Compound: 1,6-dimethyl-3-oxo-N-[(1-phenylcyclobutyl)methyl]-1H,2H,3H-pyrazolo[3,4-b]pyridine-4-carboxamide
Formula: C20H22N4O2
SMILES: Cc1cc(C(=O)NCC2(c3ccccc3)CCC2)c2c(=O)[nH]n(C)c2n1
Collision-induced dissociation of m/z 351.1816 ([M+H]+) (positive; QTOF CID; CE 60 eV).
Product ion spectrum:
strong (>30%): 91.055 [C7H7+]
medium (5-30%): 105.045 106.053 107.061 115.055 [C9H7+] 134.072 [C7H8N3+] 162.067 [C8H8N3O+] 163.074 174.054 189.078 [C9H9N4O+]
weak (<5%): 92.050 [C6H6N+] 117.045 117.070 [C9H9+] 145.040 [C8H5N2O+] 161.083 [C8H9N4+] 190.062 [C9H8N3O2+]
CCS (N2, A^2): 186.0
